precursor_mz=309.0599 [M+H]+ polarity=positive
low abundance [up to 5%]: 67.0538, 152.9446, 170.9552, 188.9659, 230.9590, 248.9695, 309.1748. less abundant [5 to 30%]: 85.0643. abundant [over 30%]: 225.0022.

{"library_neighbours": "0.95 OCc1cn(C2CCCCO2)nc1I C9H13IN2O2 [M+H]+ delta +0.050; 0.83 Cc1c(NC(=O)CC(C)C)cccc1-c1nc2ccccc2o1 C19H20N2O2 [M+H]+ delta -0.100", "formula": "C14H17BrN2O", "precursor_ion": "C14H18BrN2O+", "fragments": "225.0022 C9H10BrN2+, 85.0643 C5H9O+", "smiles": "Cc1cc2c(cnn2C2CCCCO2)c(Br)c1C", "instrument": "Orbitrap ID-X", "collision_energy": "NCE 20%"}
